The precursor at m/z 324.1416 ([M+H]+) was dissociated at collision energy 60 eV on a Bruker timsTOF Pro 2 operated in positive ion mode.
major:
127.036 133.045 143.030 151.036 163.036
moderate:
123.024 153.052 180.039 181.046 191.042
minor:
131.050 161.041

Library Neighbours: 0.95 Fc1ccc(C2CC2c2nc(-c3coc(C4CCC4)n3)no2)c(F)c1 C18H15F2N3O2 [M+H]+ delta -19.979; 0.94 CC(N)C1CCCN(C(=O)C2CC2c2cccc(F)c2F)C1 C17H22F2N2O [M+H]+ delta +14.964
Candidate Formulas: C12H17N7O4 (+0.4 ppm), C9H21ClF3N5O2 (+2.3 ppm), C17H19F2NO3 (+3.2 ppm), C14H24Cl2FN3 (+3.7 ppm); 36 CHNOPSFCl formulas within 10 ppm
Formula: C17H19F2NO3
Fragments: 181.046 C10H7F2O+, 180.039 C10H6F2O+, 163.036 C10H5F2+, 153.052 C9H7F2+, 151.036 C9H5F2+, 127.036 C7H5F2+
Smiles: CC(CN(C(=O)C1CC1c1cccc(F)c1F)C1CC1)C(=O)O
